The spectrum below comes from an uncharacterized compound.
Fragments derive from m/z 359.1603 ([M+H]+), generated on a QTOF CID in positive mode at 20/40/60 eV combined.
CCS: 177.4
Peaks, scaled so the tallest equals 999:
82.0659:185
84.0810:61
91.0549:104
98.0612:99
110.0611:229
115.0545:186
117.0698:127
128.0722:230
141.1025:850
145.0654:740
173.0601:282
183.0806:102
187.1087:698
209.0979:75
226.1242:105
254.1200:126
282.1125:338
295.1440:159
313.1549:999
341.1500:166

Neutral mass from [M+H]+: 359.1603 - 1.0073 = 358.1530 Da.
My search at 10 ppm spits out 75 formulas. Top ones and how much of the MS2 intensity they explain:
C19H22N2O5 +0.4 ppm, 100%
C17H24F2N2O2S +1.0 ppm, 98%
C12H22N8O3S -1.5 ppm, 100%
C13H23N6O4P +3.3 ppm, 98%
C12H19FN8O4 +4.7 ppm, 100%
Candidate C19H22N2O5 preferred (+0.4 ppm, RDBE 10); candidates such as C12H22N8O3S achieve the same coverage only with more heteroatom kinds.
Explained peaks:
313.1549 C18H21N2O3+, loss of formic acid (or H2O + CO) (CH2O2)
282.1125 C17H16NO3+, loss of C2H7NO2
187.1087 C8H15N2O3+, loss of C11H8O2
173.0601 C11H9O2+, loss of C8H14N2O3
145.0654 C10H9O+, loss of C9H14N2O4
141.1025 C7H13N2O+, loss of C12H10O4
128.0722 C6H10NO2+, loss of C13H13NO3
Answer: C19H22N2O5, CNC(=O)C1CCC(C(=O)O)N(C(=O)Cc2coc3ccc(C)cc23)C1
